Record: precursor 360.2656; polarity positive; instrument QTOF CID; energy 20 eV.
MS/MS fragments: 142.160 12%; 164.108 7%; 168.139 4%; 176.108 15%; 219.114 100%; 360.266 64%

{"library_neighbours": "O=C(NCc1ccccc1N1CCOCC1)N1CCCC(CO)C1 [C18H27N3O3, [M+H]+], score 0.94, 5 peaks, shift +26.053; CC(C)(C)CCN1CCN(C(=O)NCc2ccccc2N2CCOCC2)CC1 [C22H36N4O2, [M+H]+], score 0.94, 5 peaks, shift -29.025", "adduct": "[M+H]+", "neutral_mass": "359.2573", "formula": "C21H33N3O2", "precursor_ion": "C21H34N3O2+", "fragments": "219.114 C12H15N2O2+, 176.108 C11H14NO+, 168.139 C10H18NO+, 164.108 C10H14NO+, 142.160 C9H20N+", "smiles": "CC(C)(C)C1CCN(C(=O)NCc2ccccc2N2CCOCC2)CC1"}
